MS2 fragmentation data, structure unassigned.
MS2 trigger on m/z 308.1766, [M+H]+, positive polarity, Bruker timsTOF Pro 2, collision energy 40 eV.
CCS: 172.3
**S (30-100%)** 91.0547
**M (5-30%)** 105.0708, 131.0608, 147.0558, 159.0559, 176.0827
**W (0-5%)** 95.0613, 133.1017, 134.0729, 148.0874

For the [M+H]+ case the neutral comes to 308.1766 - 1.0073 = 307.1693 Da.
Got 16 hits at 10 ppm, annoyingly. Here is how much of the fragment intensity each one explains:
C16H22FN3O2 -0.9 ppm, 94%
C17H26NO2P -2.6 ppm, 69%
C19H21N3O +2.8 ppm, 94%
C12H18FN9 +7.8 ppm, 67%
C16H25N3OS -8.2 ppm, 94%
Equal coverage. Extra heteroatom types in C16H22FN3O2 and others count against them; C19H21N3O stands (+2.8 ppm, RDBE 11).
Main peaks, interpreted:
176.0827 C9H10N3O+, loss of C10H12
159.0559 C9H7N2O+, loss of C10H15N
147.0558 C8H7N2O+, loss of C11H15N
133.1017 C10H13+, loss of C9H9N3O
131.0608 C8H7N2+, loss of C11H15NO
105.0708 C8H9+, loss of C11H13N3O
91.0547 C7H7+, loss of C12H15N3O; benzyl/tropylium
The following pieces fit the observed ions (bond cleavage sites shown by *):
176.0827 *NCc1cc(=O)n2ccccc2n1
159.0559 *Cc1cc(=O)n2ccccc2n1
147.0558 *c1cc(=O)n2ccccc2n1
133.1017 *C(c1ccccc1)C(C)C
It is 2-{[(2-methyl-1-phenylpropyl)amino]methyl}-4H-pyrido[1,2-a]pyrimidin-4-one, C19H21N3O; SMILES string c1cccc2nc(CNC(c3ccccc3)C(C)C)cc(=O)n12.
